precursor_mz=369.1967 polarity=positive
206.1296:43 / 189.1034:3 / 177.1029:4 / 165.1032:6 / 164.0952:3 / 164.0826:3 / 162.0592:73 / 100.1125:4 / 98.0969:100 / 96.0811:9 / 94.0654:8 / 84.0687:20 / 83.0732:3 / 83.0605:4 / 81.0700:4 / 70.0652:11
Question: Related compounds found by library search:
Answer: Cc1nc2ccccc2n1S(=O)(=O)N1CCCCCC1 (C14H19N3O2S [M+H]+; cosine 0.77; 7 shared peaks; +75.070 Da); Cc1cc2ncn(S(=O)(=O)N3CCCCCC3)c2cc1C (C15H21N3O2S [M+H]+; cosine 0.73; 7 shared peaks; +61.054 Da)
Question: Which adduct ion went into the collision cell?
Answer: [M+H]+
Question: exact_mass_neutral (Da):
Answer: 368.1882
Question: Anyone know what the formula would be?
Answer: C17H28N4O3S
Question: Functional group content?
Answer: amide, nitrile, sulfonamide, piperazine
Question: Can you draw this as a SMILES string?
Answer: N#CC1(C(=O)N2CCN(S(=O)(=O)N3CCCCCC3)CC2)CCCC1
Question: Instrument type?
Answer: Bruker timsTOF Pro 2
Question: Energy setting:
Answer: 40 eV
Question: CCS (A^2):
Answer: 177.3
